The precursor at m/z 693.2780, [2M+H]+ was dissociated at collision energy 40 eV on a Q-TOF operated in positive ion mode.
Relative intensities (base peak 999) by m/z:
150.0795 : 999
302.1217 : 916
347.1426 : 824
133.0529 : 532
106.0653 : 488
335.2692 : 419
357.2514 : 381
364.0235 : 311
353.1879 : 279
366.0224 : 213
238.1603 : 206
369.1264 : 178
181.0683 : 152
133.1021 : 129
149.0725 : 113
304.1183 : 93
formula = C18H22N2O3S
smiles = CCc1cccc(CC)c1S(=O)(=O)Nc1ccc(CC(N)=O)cc1
